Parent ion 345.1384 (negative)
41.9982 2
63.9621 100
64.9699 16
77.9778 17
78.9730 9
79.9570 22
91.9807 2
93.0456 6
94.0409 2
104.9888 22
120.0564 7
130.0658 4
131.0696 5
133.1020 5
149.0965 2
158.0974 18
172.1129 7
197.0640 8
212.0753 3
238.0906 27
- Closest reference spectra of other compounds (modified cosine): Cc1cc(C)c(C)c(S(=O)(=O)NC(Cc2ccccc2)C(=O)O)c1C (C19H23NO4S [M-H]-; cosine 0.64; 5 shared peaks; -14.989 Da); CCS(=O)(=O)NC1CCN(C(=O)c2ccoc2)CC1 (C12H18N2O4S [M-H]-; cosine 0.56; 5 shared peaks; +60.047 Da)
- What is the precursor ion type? [M-H]-
- Candidate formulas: C17H22N4O2S (-1.9 ppm), C18H28Cl2O2 (-2.8 ppm), C16H27Cl2F3 (+4.3 ppm); 34 CHNOPSFCl formulas within 5 ppm
- Elemental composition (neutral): C17H22N4O2S
- Canonical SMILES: Cc1cc(C)c(C)c(S(=O)(=O)NC2CN(c3cnccn3)C2)c1C
- Proper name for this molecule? 2,3,5,6-tetramethyl-N-[1-(pyrazin-2-yl)azetidin-3-yl]benzene-1-sulfonamide
- Which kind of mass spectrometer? Orbitrap ID-X
- Which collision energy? NCE 60
